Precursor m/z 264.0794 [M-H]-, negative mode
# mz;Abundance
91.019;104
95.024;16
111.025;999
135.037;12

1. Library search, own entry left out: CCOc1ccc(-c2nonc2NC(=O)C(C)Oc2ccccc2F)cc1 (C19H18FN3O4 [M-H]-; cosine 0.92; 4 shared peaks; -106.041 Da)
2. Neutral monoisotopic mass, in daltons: 265.0863
3. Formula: C12H12FN3O3
4. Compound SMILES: Cc1nonc1NC(=O)C(C)Oc1ccc(F)cc1
5. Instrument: Bruker timsTOF Pro 2
6. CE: 40 eV
7. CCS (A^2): 156.4
